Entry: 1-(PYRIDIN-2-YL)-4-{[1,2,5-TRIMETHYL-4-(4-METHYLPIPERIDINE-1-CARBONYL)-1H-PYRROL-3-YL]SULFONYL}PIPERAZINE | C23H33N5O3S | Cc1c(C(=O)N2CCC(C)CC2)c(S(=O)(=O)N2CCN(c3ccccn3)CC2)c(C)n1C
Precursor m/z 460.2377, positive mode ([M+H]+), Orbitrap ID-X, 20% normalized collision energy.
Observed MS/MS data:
peakList <- data.frame(masses = c(460.2369, 361.1324, 343.1221, 297.1706, 267.1257, 161.0943, 160.0865, 126.0910),
  heights = c(100, 27, 19, 7, 88, 57, 8, 10))
